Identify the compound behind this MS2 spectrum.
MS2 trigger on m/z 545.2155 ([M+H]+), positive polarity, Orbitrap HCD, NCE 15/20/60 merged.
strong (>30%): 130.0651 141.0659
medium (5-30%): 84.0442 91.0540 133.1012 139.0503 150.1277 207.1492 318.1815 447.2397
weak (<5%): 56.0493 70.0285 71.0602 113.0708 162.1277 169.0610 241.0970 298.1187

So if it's [M+H]+, the molecule itself is 545.2155 - 1.0073 = 544.2082 Da.
Of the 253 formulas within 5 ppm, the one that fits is C26H33N4O7P (-0.8 ppm, RDBE 13).
Assign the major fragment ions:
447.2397 C26H31N4O3+, loss of phosphoric acid (H3O4P)
318.1815 C17H24N3O3+, loss of C9H10NO4P
207.1492 C12H19N2O+, loss of C14H15N2O6P
150.1277 C10H16N+, loss of C16H18N3O7P
141.0659 C6H9N2O2+, loss of C20H25N2O5P
139.0503 C6H7N2O2+, loss of C20H27N2O5P
133.1012 C10H13+, loss of C16H21N4O7P
130.0651 C9H8N+, loss of C17H26N3O7P; indolylmethyl (quinolinium)
91.0540 C7H7+, loss of C19H27N4O7P; benzyl/tropylium
Likely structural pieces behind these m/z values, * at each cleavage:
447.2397 *CC(NC(=O)CCc1c[nH]c2ccccc12)C(=O)NCC(=O)NCCCCc1ccccc1
207.1492 *NCC(=O)NCCCCc1ccccc1
150.1277 *NCCCCc1ccccc1
141.0659 *CCCNC(=O)CNC(*)=O
Our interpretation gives BRCA1-IN-2 (C26H33N4O7P): O=C(CNC(=O)C(COP(=O)(O)O)NC(=O)CCc1c[nH]c2ccccc12)NCCCCc1ccccc1
